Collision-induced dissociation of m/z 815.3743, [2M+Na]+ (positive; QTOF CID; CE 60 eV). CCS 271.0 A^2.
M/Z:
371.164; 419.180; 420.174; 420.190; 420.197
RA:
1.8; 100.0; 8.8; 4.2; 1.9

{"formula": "C20H24N6O3"}
